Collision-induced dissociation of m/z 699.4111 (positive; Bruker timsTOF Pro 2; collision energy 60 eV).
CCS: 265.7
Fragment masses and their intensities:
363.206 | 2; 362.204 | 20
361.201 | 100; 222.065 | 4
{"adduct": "[2M+Na]+", "formula": "C20H26N4O", "precursor_ion": "C40H52N8NaO2+", "fragments": "361.201 C20H26N4NaO+; 222.065 C11H9N3NaO+", "smiles": "Cn1cc(NC(=O)N2CCC3(CCCCC3)C2)c(-c2ccccc2)n1", "name": "N-(1-methyl-3-phenyl-1H-pyrazol-4-yl)-2-azaspiro[4.5]decane-2-carboxamide"}
